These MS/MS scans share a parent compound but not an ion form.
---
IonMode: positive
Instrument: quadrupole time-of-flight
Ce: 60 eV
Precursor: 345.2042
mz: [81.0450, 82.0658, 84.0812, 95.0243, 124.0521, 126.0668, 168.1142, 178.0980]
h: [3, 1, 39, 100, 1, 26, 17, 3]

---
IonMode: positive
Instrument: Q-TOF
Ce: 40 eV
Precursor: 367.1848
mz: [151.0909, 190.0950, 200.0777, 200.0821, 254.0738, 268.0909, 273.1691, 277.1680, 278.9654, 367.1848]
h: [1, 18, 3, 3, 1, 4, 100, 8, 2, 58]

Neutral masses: 344.1969 from 345.2042 as [M+H]+; 344.1956 from 367.1848 as [M+Na]+.
- Give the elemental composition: C17H24N6O2
- Top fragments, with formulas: from the [M+H]+ precursor, 168.1142 C8H14N3O+; 126.0668 C5H8N3O+; 95.0243 C4H3N2O+; 84.0812 C5H10N+
- In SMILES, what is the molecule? CC(C)N(C)c1cnn(C2CCCN(C(=O)c3cc[nH]n3)C2)c(=O)c1
